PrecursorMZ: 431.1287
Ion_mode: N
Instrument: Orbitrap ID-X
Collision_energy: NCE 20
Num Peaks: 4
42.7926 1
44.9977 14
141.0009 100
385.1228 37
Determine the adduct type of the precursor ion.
[M+HCOO]-
State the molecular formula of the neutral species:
C20H22N2O4S
What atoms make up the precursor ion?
C21H23N2O6S-
Tentative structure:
CN(C)C(=O)c1cccc(C(=O)NC2CC(S(=O)(=O)c3ccccc3)C2)c1
Name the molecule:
N1,N1-dimethyl-N3-[(1r,3r)-3-(benzenesulfonyl)cyclobutyl]benzene-1,3-dicarboxamide
